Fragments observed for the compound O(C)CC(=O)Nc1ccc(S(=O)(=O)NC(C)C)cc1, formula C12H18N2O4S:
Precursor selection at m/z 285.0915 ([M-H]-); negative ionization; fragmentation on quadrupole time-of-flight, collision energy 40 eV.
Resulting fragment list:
**LARGE (>30%)** 118.030 [C7H4NO-],163.064 [C9H9NO2-]
**MEDIUM (5-30%)** 92.050 [C6H6N-],134.025,181.992 [C7H4NO3S-]
**SMALL (<5%)** 197.003 [C7H5N2O3S-],285.090 [C12H17N2O4S-]
